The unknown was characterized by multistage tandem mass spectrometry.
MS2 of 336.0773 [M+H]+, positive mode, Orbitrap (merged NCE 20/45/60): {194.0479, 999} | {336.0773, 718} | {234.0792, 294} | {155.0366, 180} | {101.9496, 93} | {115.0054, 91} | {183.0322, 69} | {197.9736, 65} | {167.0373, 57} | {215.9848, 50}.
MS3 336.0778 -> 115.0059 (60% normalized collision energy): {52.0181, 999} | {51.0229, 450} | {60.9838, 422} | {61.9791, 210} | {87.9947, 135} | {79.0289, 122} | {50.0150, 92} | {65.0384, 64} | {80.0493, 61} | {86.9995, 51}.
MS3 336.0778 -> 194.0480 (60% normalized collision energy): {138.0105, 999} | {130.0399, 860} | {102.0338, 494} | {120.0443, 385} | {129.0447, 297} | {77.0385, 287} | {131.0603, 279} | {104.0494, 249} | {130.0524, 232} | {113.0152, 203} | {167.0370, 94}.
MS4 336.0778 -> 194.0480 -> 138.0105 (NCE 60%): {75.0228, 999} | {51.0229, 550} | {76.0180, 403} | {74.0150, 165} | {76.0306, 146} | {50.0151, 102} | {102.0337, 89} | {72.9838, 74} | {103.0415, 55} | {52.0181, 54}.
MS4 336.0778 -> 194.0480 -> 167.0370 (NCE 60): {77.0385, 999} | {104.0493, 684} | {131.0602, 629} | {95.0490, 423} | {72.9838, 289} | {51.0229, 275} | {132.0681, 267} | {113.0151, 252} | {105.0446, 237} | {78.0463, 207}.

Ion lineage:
C15H16Cl2N5+ -(C11H12ClN3)-> C4H4ClN2+
C15H16Cl2N5+ -(C6H7ClN2)-> C9H9ClN3+ -(C2H4N2)-> C7H5ClN+
C15H16Cl2N5+ -(C6H7ClN2)-> C9H9ClN3+ -(CHN)-> C8H8ClN2+
1. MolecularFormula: C15H15Cl2N5
2. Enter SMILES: Cc1nc(N2CC(Cn3cc(Cl)cn3)C2)c(C#N)c(C)c1Cl
